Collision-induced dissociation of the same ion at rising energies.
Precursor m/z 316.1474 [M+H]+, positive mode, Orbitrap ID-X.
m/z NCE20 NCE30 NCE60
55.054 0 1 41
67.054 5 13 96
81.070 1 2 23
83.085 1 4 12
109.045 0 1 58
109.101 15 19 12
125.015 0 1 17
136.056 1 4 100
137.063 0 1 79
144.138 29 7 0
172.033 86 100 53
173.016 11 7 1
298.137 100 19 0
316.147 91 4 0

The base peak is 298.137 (C16H22ClFNO+) when the collision energy is low and 136.056 (C8H7FN+) when it is high.
Fragmentation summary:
298.137 C16H22ClFNO+; 173.016 C8H7ClFO+; 172.033 C8H8ClFN+; 144.138 C8H18NO+; 137.063 C8H8FN+; 136.056 C8H7FN+; 125.015 C7H6Cl+; 109.101 C8H13+
Elemental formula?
C16H23ClFNO2
Molecular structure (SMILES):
OCC(NCC(O)c1ccc(F)cc1Cl)C1CCCCC1
